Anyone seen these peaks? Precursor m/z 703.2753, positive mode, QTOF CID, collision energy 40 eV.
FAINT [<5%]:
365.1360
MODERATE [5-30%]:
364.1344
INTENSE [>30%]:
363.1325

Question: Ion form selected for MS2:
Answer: [2M+Na]+
Question: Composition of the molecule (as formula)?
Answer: C19H20N2O4
